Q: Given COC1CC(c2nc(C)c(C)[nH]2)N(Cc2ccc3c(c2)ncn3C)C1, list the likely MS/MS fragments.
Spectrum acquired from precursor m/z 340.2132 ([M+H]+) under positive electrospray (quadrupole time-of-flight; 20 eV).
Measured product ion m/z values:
97.0767;0.14 = C5H9N2+
145.0767;1.00 = C9H9N2+
167.1187;0.03 = C9H15N2O+
212.1189;0.17 = C13H14N3+
241.1454;0.11
244.1448;0.85 = C14H18N3O+
279.1609;0.03 = C17H19N4+
308.1873;0.02 = C18H22N5+
340.2137;0.64 = C19H26N5O+
